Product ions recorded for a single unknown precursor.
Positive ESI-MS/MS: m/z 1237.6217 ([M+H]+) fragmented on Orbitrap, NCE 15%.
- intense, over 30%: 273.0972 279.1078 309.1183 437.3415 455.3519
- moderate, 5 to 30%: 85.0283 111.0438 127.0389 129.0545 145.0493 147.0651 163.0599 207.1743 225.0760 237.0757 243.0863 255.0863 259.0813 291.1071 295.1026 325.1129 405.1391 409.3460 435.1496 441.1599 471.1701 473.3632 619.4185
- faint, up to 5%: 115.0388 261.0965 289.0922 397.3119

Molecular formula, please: C59H96O27. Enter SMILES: CC1OC(OC2C(OC3CCC4(C)C(CCC5(C)C4CC=C4C6CC(C)(C)CCC6(C(=O)OC6OC(COC7OC(CO)C(O)C(O)C7O)C(O)C(O)C6O)CCC45C)C3(C)CO)OCC(O)C2O)C(O)C(OC2OC(CO)C(O)C(O)C2O)C1O. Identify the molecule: Macranthoidin A.
